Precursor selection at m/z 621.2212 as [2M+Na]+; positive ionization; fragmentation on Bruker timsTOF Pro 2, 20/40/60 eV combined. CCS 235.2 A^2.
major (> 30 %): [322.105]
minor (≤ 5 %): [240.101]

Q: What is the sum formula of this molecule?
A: C17H17NO4
Q: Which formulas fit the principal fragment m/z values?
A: 322.105 C17H17NNaO4+
Q: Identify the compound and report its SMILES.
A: COC(C(=O)Nc1cccc(CC(=O)O)c1)c1ccccc1
Q: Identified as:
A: 2-{3-[(2R)-2-methoxy-2-phenylacetamido]phenyl}acetic acid
